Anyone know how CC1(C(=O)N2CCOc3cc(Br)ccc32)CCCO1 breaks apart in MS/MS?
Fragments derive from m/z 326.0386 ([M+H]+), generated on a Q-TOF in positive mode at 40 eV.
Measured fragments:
mz|Abund|label
85.0657|100|C5H9O+
279.9973|59|C12H11BrNO2+
265.9816|37|C11H9BrNO2+
201.1158|28|C13H15NO+
186.0925|20|C12H12NO+
159.0689|19|C10H9NO+
163.0636|19|C9H9NO2+
173.0836|18|C11H11NO+
211.9707|16|C8H7BrNO+
266.9889|16|C11H10BrNO2+
188.0717|15|C11H10NO2+
228.1027|14|C14H14NO2+
214.0867|11|C13H12NO2+
189.0793|10|C11H11NO2+
201.0792|9|C12H11NO2+
CCS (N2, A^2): 162.6
